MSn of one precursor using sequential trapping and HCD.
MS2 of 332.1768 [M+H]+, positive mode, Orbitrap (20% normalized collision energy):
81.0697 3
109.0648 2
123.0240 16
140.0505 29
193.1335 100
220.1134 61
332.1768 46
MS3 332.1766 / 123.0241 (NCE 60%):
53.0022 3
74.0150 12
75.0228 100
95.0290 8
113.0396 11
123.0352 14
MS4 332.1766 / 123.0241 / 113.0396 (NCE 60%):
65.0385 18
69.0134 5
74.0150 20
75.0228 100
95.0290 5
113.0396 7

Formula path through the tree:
C18H23FN3O2+, minus C11H19N3O gives C7H4FO+
Neutral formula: C18H22FN3O2
Proper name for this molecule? 2-FLUORO-N-{1-[3-(PROPAN-2-YL)-1,2,4-OXADIAZOL-5-YL]CYCLOHEXYL}BENZAMIDE
Translate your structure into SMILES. CC(C)c1noc(C2(NC(=O)c3ccccc3F)CCCCC2)n1
